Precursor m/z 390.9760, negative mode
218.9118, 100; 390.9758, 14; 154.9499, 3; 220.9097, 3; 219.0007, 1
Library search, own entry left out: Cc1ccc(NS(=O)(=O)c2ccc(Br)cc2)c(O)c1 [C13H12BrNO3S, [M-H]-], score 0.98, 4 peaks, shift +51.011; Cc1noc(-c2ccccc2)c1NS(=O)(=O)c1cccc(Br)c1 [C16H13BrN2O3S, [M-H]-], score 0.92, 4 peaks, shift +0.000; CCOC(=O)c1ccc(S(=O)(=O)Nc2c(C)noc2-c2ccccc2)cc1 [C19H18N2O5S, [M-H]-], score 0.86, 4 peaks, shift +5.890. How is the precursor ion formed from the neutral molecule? [M-H]-. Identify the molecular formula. C16H13BrN2O3S. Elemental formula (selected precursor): C16H12BrN2O3S-. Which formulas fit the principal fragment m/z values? 218.9118 C6H4BrO2S-; 154.9499 C6H4Br-. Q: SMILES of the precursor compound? c1cc(S(=O)(=O)Nc2c(C)noc2-c2ccccc2)ccc1Br. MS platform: Bruker timsTOF Pro 2. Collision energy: 20 eV. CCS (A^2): 171.8.
